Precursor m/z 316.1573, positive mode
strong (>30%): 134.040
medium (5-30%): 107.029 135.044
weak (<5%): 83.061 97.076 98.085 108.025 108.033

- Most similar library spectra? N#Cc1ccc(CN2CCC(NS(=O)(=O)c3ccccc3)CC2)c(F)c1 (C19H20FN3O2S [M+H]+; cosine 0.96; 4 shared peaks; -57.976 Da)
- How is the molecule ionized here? [M+H]+
- Possible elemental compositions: C15H25NO4S (-1.3 ppm), C16H18FN5O (+1.5 ppm), C15H23ClFN3O (-4.3 ppm), C16H21N5S (-5.5 ppm); 33 CHNOPSFCl formulas within 10 ppm
- Formula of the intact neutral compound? C16H18FN5O
- Formula, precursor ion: C16H19FN5O+
- Compound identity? 2-fluoro-5-{[4-methyl-3-(3-methyl-1,2,4-oxadiazol-5-yl)piperazin-1-yl]methyl}benzonitrile
- Compound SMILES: Cc1noc(C2CN(Cc3ccc(F)c(C#N)c3)CCN2C)n1
- Which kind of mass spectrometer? Bruker timsTOF Pro 2
- Energy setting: 60 eV
- Collision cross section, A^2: 195.2
